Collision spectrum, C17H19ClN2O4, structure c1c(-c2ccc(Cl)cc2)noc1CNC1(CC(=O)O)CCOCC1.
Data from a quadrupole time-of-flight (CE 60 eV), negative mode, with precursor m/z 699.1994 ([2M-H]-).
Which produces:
70.0300 11 C3H4NO-
141.0555 12 C7H9O3-
152.0714 23 C8H10NO2-
158.0822 59 C7H12NO3-
170.0822 28 C8H12NO3-
194.0827 37 C10H12NO3-
207.0330 43 C10H8ClN2O-
212.0932 100
331.0859 15 C17H16ClN2O3-
349.0958 43 C17H18ClN2O4-
